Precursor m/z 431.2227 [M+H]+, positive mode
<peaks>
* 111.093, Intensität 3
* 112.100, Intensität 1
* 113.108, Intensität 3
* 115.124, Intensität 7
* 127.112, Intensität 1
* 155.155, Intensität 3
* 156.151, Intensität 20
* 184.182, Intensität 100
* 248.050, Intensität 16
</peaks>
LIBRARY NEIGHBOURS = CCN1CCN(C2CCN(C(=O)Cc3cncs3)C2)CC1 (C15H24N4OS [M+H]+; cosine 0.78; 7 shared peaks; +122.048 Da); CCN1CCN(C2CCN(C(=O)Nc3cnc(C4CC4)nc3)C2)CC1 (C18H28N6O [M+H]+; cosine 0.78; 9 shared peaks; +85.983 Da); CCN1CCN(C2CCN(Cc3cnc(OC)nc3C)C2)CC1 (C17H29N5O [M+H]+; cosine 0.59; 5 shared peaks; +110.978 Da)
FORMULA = C21H30N6O2S
SMILES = C1C(N2CCN(CC)CC2)CCN1C(=O)Nc1nnc(Cc2cccc(OC)c2)s1
INSTRUMENT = Bruker timsTOF Pro 2
COLLISION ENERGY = 40 eV
CCS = 200.0
